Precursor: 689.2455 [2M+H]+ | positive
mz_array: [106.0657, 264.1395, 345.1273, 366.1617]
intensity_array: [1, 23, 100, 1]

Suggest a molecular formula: C18H20N2O3S. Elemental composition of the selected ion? C36H41N4O6S2+. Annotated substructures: amide; sulfonamide; benzene ring. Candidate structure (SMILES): Cc1cccc(C2CC2C(=O)Nc2ccc(CS(N)(=O)=O)cc2)c1. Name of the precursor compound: 2-(3-methylphenyl)-N-[4-(sulfamoylmethyl)phenyl]cyclopropane-1-carboxamide. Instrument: Bruker timsTOF Pro 2. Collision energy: 20 eV. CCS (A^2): 246.4.
